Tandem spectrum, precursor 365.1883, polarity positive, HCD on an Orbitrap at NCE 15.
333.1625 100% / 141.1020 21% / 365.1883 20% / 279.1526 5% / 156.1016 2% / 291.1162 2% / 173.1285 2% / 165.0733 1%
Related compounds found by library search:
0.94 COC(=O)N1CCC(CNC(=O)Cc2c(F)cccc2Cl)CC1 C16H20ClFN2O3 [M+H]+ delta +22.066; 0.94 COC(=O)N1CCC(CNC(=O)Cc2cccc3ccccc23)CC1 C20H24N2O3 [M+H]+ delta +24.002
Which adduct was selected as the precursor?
[M+H]+
Uncharged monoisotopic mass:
364.1821
Neutral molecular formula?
C19H28N2O3S
Which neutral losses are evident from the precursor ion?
CH4O (methanol) to 333.1625
What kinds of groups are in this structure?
amide, methoxy, carbamate, thioether, benzene ring, piperidine
Give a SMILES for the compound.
COC(=O)N1CCC(CNC(=O)Cc2ccc(SC(C)C)cc2)CC1
